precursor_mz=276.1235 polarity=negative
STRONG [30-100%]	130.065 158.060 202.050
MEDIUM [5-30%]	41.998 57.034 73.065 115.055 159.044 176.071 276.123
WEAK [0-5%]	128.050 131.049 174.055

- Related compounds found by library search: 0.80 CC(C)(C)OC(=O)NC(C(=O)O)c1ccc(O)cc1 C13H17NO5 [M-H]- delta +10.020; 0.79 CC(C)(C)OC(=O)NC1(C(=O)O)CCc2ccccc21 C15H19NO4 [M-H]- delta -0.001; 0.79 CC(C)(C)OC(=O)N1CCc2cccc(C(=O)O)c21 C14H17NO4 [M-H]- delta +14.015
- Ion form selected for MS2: [M-H]-
- Candidate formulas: C10H20ClN5O2 (+0.8 ppm), C9H20N5O3P (+1.4 ppm), C15H19NO4 (-2.3 ppm), C10H19F4NO3 (+2.4 ppm), C8H16FN7O3 (+3.3 ppm); 9 CHNOPSFCl formulas within 5 ppm
- Give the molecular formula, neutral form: C15H19NO4
- Compound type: Organoheterocyclic compounds > Tetrahydroisoquinolines
- SMILES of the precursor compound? CC(C)(C)OC(=O)N1Cc2ccccc2CC1C(=O)O
- Name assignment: Boc-D-Tic-OH
- Instrument: Orbitrap ID-X
- Which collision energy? stepped or merged NCE 20/30/60
